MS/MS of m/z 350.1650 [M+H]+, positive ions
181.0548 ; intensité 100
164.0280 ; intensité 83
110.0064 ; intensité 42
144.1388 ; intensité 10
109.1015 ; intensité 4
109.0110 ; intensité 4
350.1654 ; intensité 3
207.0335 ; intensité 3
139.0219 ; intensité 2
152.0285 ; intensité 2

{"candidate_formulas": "C16H23N5O2S (+1.4 ppm), C21H20FN3O (-3.8 ppm), C11H24ClN9S (+3.8 ppm), C19H25FNO2P (-8.5 ppm); 52 CHNOPSFCl formulas within 10 ppm", "formula": "C16H23N5O2S", "precursor_ion": "C16H24N5O2S+", "smiles": "O=C(NCc1nc(-c2cccs2)n[nH]1)NC(CO)C1CCCCC1", "instrument": "Bruker timsTOF Pro 2", "collision_energy": "20/40/60 eV combined", "ccs": "189.8"}
